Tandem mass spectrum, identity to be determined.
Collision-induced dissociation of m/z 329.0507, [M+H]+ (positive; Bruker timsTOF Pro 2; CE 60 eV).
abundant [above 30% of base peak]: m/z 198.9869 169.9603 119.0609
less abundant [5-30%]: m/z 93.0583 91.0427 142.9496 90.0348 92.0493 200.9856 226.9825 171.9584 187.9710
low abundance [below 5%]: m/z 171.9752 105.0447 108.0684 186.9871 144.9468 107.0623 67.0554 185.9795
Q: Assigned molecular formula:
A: C13H17BrN2O3
Q: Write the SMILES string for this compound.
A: Cc1ccnc(NC(=O)COCC2CCCO2)c1Br
Q: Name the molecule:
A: N-(3-bromo-4-methylpyridin-2-yl)-2-[(oxolan-2-yl)methoxy]acetamide
